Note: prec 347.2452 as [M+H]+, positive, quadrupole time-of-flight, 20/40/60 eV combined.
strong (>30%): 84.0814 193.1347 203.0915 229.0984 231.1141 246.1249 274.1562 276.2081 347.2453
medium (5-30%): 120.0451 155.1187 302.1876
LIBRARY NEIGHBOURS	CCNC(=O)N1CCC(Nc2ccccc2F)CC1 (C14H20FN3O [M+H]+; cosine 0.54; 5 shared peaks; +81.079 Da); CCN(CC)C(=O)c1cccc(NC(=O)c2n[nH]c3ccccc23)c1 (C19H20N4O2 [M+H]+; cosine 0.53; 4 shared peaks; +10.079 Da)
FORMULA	C19H30N4O2
DIAGNOSTIC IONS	84.0814 = tetrahydropyridinium (piperidine type)
SMILES	CCNC(=O)N1CCC(Nc2cccc(C(=O)N(CC)CC)c2)CC1
